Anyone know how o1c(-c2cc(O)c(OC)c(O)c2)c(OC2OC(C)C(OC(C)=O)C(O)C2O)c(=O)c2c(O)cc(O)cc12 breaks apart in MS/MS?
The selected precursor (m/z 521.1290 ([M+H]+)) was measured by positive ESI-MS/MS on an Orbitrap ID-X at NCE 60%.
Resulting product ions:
'55.0540' '9' <C4H7+>
'69.0332' '100' <C4H5O+>
'71.0125' '4' <C3H3O2+>
'71.0489' '11' <C4H7O+>
'83.0489' '26' <C5H7O+>
'85.0281' '10' <C4H5O2+>
'111.0438' '17' <C6H7O2+>
'129.0544' '5' <C6H9O3+>
'153.0181' '8' <C7H5O4+>
'219.0291' '8' <C11H7O5+>
'244.0368' '5' <C13H8O5+>
'289.0346' '6' <C14H9O7+>
'290.0425' '10' <C14H10O7+>
'301.0346' '6' <C15H9O7+>
'318.0375' '82' <C15H10O8+>
'333.0609' '13' <C16H13O8+>
